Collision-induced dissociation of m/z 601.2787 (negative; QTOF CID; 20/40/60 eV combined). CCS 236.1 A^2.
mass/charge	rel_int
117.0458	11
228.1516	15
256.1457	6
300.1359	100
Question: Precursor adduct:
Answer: [2M-H]-
Question: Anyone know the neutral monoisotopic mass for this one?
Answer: 301.1426
Question: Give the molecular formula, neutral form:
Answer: C16H19N3O3
Question: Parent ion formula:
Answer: C32H37N6O6-
Question: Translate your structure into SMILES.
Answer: Cc1nc(C(=O)N2CCCC(CCC(=O)O)C2)ccc1C#N
